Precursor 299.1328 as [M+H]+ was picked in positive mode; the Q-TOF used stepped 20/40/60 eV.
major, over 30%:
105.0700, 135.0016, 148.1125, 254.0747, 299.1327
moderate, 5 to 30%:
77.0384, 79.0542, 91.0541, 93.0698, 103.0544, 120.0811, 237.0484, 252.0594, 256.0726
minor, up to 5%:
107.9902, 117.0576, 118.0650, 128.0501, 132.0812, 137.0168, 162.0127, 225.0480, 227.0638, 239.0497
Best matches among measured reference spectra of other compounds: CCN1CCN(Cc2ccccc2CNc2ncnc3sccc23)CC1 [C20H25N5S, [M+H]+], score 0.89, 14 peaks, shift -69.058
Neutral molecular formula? C16H18N4S
Which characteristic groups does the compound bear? tertiary amine, benzene ring, thiophene, pyrimidine
Structure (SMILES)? CN(C)Cc1ccccc1CNc1ncnc2ccsc12
